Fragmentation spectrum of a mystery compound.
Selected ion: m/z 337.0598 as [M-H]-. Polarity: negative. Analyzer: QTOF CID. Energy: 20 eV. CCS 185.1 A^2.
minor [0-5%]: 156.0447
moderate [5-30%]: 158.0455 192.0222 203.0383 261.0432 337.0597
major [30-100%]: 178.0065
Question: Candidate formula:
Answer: C15H15ClN2O5
Question: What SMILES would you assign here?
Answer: COCC(NC(=O)COc1ccc(Cl)c2cccnc12)C(=O)O
